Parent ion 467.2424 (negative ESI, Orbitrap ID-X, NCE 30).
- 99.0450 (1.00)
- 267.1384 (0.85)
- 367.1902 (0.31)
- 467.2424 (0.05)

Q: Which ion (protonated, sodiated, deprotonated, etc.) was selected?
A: [M-H]-
Q: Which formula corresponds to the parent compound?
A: C28H36O6
Q: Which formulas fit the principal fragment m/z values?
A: 367.1902 C23H27O4-; 267.1384 C18H19O2-; 99.0450 C5H7O2-
Q: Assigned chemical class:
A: Benzene and substituted derivatives / Diphenylmethanes
Q: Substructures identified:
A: carboxylic acid, benzene ring
Q: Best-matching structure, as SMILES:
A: CCC(C)(Oc1ccc(C2(c3ccc(OC(C)(CC)C(=O)O)cc3)CCCCC2)cc1)C(=O)O
Q: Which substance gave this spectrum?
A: clinofibrate
